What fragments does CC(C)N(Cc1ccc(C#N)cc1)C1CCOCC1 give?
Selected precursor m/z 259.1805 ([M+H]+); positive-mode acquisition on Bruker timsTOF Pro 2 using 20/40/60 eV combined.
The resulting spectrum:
{"x": [67.054,85.065,89.039,104.050,116.050,133.076,173.107,175.123,187.123,217.134,229.170,259.181],
 "i": [0.14,0.27,0.23,0.11,0.76,0.12,0.02,0.57,0.12,0.18,0.05,1.00]}
